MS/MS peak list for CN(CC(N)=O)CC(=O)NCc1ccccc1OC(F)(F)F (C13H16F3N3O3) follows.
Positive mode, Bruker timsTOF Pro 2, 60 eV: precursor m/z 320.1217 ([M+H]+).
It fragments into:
MZ | 109.045 | 175.037 | 83.029 | 155.031 | 127.036
abundance | 100 | 14 | 14 | 8 | 3
annotation | - | C8H6F3O+ | - | C8H5F2O+ | C7H5F2+
Collision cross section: 169.5
